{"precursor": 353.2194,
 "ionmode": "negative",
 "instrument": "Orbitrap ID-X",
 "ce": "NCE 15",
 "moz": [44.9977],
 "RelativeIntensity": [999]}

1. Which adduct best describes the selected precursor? [M+HCOO]-
2. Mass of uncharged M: 308.2212
3. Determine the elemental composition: C16H28N4O2
4. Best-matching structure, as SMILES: NC(=O)CC1CCN(C(=O)NC2CCN(C3CC3)CC2)CC1
